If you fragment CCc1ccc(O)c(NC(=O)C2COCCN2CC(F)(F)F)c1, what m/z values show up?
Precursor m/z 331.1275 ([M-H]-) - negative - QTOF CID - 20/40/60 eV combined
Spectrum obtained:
strong (>30%): 271.109 [C15H15N2O3-] 331.128 [C15H18F3N2O3-]
medium (5-30%): 136.077 [C8H10NO-] 146.061 [C9H8NO-] 160.077 [C10H10NO-] 162.056 [C9H8NO2-] 186.056 [C11H8NO2-] 187.088 [C11H11N2O-] 199.088 [C12H11N2O-] 241.098 291.115 [C15H16FN2O3-] 311.122 [C15H17F2N2O3-]
CCS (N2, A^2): 175.3
